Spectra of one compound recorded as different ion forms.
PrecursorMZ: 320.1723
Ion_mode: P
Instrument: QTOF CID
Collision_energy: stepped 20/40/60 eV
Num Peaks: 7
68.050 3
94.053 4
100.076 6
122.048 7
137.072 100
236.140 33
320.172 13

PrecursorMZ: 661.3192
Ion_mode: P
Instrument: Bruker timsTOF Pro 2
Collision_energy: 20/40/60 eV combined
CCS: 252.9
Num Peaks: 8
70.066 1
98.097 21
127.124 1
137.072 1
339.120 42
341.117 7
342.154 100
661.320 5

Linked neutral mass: 319.1650 from 320.1723 as [M+H]+; 319.1650 from 661.3192 as [2M+Na]+
Question: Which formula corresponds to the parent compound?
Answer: C15H21N5O3
Question: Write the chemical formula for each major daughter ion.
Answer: from the [2M+Na]+ precursor, 342.154 C15H21N5NaO3+
Question: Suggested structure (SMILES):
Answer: COC1CC(c2nc(C)no2)N(C(=O)c2cc(C(C)C)[nH]n2)C1
